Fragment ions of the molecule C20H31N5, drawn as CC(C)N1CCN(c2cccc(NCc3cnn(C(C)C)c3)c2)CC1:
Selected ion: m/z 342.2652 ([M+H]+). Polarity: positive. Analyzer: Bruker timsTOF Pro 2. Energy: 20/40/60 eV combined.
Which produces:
342.2667 100 C20H32N5+
81.0453 23 C4H5N2+
123.0924 16 C7H11N2+
232.1813 11 C14H22N3+
257.1764 11 C15H21N4+
190.1348 5 C11H16N3+
300.2196 4 C17H26N5+
135.0927 4 C8H11N2+
